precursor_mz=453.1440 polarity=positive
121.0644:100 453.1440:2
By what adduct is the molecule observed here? [M+H]+
What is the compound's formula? C22H21ClN6O3
Note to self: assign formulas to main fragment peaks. 121.0644 C8H9O+
Is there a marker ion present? 121.0644 = methoxybenzyl
2D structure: COc1ccc(Cn2nc3[nH]c(=O)n(C)c(=O)c3c2-c2ccnc(NC3CC3)c2Cl)cc1
MS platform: Orbitrap ID-X
Which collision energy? 45% (normalized)
